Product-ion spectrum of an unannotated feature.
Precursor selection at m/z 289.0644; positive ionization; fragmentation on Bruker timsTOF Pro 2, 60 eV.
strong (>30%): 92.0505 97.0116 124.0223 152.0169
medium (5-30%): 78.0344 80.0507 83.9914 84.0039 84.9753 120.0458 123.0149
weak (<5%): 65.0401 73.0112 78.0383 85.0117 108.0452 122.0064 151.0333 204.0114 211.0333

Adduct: [M+H]+
Fragments: 152.0169 C7H6NOS+, 124.0223 C6H6NS+, 123.0149 C6H5NS+, 120.0458 C7H6NO+, 92.0505 C6H6N+, 83.9914 C3H2NS+
Formula: C14H12N2O3S
Rdbe: 10
Groups: carboxylic acid; amide; benzene ring; thiazole
Smiles: C1CC1c1nc(C(=O)Nc2ccc(C(=O)O)cc2)cs1
